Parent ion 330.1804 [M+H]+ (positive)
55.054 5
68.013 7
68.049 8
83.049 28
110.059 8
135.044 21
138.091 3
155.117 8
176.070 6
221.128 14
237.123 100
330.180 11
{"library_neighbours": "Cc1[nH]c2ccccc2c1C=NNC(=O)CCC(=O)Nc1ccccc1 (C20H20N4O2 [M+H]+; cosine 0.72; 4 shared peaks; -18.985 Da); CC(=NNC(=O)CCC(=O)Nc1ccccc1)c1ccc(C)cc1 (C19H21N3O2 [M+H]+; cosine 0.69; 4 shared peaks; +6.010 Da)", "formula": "C18H23N3O3", "smiles": "CC1(C)CC(=O)CC(=NNC(=O)CCC(=O)Nc2ccccc2)C1", "instrument": "Orbitrap ID-X", "collision_energy": "stepped or merged NCE 20/30/60"}
